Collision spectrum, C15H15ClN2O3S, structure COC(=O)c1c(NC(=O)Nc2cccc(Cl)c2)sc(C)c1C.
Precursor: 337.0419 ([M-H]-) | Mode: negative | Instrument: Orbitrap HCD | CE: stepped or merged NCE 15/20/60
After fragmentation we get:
MZ = 184.0428 152.0170 124.0225 126.0111 118.0297 125.0066
intensity = 100 59 6 5 4 3
label = - [C7H6NOS-] [C6H6NS-] [C6H5ClN-] [C7H4NO-] [C6H5OS-]
